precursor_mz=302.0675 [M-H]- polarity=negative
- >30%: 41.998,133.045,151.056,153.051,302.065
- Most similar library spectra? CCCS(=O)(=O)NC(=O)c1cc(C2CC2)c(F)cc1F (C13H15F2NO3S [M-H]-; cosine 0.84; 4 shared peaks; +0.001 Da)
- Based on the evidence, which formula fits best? C16H17NOS2
- Parent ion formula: C16H16NOS2-
- Identify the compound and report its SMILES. Cc1sc(CN(C)C)c2c1C(=O)c1ccccc1CS2
- MS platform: Orbitrap ID-X
- CE: 45% (normalized)
